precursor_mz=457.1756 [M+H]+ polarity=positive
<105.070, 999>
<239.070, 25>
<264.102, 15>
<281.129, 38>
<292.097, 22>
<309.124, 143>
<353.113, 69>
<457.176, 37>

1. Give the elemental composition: C27H24N2O5
2. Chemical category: Biphenyls and derivatives
3. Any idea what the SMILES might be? Cc1noc(-c2ccc(-c3ccc(CC(=O)O)cc3)cc2)c1NC(=O)OC(C)c1ccccc1
4. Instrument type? Orbitrap ID-X
5. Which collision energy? 15% (normalized)
